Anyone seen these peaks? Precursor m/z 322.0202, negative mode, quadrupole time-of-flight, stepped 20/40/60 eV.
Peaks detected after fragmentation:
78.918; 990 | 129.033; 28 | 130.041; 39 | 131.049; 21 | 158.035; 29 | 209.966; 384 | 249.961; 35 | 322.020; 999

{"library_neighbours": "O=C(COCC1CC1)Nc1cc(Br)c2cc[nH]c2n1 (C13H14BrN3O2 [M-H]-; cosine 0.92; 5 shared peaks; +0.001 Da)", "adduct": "[M-H]-", "formula": "C13H14BrN3O2", "fragments": "249.961 C9H5BrN3O-, 209.966 C7H5BrN3-, 130.041 C7H4N3-, 78.918 Br-", "diagnostic_ions": "78.918 = bromide", "groups": "amide, pyridine, aryl bromide", "smiles": "c1(NC(=O)COCC2CC2)ncc2[nH]ccc2c1Br"}
